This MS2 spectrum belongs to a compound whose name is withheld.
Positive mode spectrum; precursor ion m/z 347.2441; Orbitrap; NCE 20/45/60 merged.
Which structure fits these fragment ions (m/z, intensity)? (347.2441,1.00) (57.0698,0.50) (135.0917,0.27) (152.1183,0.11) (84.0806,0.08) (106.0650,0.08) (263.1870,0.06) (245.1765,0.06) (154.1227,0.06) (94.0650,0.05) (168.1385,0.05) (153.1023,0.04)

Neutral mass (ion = [M+H]+): 347.2441 - 1.0073 = 346.2368 Da.
Candidates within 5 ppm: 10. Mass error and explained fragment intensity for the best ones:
C19H30N4O2 -0.2 ppm, 100%
C12H30N10S -2.1 ppm, 80%
C12H27FN10O +4.3 ppm, 100%
Rather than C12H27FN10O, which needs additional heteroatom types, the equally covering C19H30N4O2 is selected (-0.2 ppm, RDBE 7).
Breaking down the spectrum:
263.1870 C14H23N4O+, loss of C5H8O
245.1765 C14H21N4+, loss of C5H10O2
152.1183 C8H14N3+, loss of C11H17NO2
135.0917 C8H11N2+, loss of C11H20N2O2
106.0650 C7H8N+, loss of C12H23N3O2
84.0806 C5H10N+, loss of C14H21N3O2; tetrahydropyridinium (piperidine type)
57.0698 C4H9+, loss of C15H22N4O2; butyl cation
Fragment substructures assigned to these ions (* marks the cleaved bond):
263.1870 *N1CCCC(C(=O)NCc2cccc(N(C)C)n2)C1
152.1183 *NCc1cccc(N(C)C)n1
135.0917 *Cc1cccc(N(C)C)n1
84.0806 *C1CCCN(*)C1
Output: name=N-{[6-(dimethylamino)pyridin-2-yl]methyl}-1-(2,2-dimethylpropanoyl)piperidine-3-carboxamide; formula=C19H30N4O2; smiles=CN(C)c1cccc(CNC(=O)C2CCCN(C(=O)C(C)(C)C)C2)n1
